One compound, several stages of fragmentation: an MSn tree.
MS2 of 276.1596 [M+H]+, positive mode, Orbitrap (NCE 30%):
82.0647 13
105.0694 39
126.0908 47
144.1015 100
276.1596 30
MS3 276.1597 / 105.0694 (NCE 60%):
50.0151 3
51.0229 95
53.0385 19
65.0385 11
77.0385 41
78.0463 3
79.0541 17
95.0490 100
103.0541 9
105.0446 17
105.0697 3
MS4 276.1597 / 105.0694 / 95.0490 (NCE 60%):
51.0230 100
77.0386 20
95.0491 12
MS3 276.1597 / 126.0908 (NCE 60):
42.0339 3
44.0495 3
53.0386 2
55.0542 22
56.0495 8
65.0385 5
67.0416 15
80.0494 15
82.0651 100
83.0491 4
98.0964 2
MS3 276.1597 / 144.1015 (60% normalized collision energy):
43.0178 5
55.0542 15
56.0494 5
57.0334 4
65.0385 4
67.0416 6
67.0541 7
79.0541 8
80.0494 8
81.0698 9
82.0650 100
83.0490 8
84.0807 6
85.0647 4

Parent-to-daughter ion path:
C16H22NO3+, minus C8H13NO3 gives C8H9+
C16H22NO3+, minus C9H10O2 gives C7H12NO+
C16H22NO3+, minus C9H8O gives C7H14NO2+
Q: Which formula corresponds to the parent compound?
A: C16H21NO3
Q: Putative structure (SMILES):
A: Cc1ccccc1CC(=O)N1CCC(CC(=O)O)CC1
